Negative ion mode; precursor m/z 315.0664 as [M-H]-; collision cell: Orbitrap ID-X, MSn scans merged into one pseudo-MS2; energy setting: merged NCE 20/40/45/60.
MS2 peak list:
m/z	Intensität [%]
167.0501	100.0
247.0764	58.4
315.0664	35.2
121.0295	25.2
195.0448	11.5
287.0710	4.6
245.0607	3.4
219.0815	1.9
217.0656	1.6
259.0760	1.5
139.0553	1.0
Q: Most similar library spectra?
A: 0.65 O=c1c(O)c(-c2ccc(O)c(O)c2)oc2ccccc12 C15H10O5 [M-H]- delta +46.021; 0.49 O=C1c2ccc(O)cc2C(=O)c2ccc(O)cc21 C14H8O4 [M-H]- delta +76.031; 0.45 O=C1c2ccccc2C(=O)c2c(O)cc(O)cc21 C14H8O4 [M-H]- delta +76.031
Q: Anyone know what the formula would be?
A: C20H12O4
Q: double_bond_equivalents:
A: 15
Q: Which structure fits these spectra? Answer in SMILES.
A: O=C(Oc1ccccc1)c1cc2c(ccc3ccccc32)oc1=O
